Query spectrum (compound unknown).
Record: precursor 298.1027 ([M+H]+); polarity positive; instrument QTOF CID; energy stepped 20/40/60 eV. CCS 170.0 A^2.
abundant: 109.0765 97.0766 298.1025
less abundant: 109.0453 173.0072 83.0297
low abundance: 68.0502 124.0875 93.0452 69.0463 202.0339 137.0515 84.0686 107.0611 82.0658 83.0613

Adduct [M+H]+ -> M = 298.1027 - 1.0073 = 297.0954 Da
Of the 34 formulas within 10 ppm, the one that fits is C13H16FN3O2S (+2.3 ppm, RDBE 7).
Taking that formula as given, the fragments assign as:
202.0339 C8H9FNO2S+, loss of C5H8N2
173.0072 C7H6FO2S+, loss of C6H11N3
109.0765 C6H9N2+, loss of C7H8FNO2S
109.0453 C7H6F+, loss of C6H11N3O2S; fluorobenzyl
97.0766 C5H9N2+, loss of C8H8FNO2S
93.0452 C5H5N2+, loss of C8H12FNO2S
Parts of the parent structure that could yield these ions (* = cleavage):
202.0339 *CNS(=O)(=O)c1ccc(C)c(F)c1
173.0072 *S(=O)(=O)c1ccc(C)c(F)c1
109.0765 *Cc1c(C)n[nH]c1C
109.0453 *c1ccc(C)c(F)c1
Compound: N-[(3,5-dimethyl-1H-pyrazol-4-yl)methyl]-3-fluoro-4-methylbenzene-1-sulfonamide. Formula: C13H16FN3O2S. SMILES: c1(CNS(=O)(=O)c2ccc(C)c(F)c2)c(C)n[nH]c1C.
Other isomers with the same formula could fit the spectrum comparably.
